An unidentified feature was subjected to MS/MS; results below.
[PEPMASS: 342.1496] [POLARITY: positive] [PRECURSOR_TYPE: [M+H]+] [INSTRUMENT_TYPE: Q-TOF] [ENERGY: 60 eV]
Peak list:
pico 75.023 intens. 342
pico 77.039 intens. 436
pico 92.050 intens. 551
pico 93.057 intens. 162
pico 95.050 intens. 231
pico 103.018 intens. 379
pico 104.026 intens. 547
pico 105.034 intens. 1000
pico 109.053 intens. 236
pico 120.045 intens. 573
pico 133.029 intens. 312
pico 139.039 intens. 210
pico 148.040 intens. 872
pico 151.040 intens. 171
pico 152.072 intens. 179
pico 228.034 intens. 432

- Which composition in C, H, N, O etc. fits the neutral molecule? C15H23N3O4S
- What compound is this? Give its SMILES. CNS(=O)(=O)c1cc(C(=O)N2CCN(C)CC2C)ccc1OC
- Library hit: 5-(2,4-dimethylpiperazine-1-carbonyl)-2-methoxy-N-methylbenzene-1-sulfonamide
